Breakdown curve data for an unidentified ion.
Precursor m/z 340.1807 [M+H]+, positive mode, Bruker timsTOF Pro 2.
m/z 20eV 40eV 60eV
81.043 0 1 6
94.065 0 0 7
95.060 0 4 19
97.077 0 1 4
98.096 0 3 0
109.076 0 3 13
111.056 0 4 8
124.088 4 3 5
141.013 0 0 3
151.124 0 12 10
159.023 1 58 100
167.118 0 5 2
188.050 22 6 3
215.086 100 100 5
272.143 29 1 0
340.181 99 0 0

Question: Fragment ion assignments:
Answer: 272.143 C12H22N3O2S+, 215.086 C9H15N2O2S+, 151.124 C9H15N2+, 109.076 C6H9N2+, 95.060 C5H7N2+
Question: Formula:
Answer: C15H25N5O2S
Question: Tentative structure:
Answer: Cc1nn(CC(C)C)c(C)c1S(=O)(=O)N(C)CCn1cccn1
Question: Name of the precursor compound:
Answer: N,3,5-trimethyl-1-(2-methylpropyl)-N-[2-(1H-pyrazol-1-yl)ethyl]-1H-pyrazole-4-sulfonamide
